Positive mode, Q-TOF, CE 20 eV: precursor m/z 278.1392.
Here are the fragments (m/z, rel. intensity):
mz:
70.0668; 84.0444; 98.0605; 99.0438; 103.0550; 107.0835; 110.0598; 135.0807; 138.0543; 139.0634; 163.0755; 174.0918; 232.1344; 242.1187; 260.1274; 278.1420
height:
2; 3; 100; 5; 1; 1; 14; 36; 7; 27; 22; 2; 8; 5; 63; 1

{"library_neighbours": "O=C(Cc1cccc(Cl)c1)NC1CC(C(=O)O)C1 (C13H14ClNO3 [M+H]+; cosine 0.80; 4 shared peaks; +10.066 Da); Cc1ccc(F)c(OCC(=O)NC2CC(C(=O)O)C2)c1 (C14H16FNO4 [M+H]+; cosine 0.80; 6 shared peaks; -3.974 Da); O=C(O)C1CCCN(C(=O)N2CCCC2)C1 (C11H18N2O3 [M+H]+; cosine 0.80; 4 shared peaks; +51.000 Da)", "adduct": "[M+H]+", "formula": "C15H19NO4", "smiles": "c1(C)ccc(C)cc1OCC(=O)NC1CC(C(=O)O)C1"}
